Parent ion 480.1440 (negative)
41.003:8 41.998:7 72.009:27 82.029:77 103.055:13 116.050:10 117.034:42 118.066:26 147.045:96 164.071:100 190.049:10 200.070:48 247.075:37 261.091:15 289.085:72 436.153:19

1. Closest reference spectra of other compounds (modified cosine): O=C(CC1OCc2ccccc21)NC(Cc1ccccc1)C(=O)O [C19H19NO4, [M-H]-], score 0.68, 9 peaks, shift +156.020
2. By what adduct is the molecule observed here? [M-H]-
3. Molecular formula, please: C29H23NO6
4. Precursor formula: C29H22NO6-
5. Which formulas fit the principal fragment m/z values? 289.085 C19H13O3-, 247.075 C17H11O2-, 164.071 C9H10NO2-, 147.045 C9H7O2-, 82.029 C4H4NO-
6. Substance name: EiM07-29223
7. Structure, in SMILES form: Cc1c(CC(=O)NC(Cc2ccccc2)C(=O)O)c(=O)oc2cc3occ(-c4ccccc4)c3cc12
8. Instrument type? Orbitrap ID-X, MSn scans merged into one pseudo-MS2
9. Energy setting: merged NCE 20/30/40/60
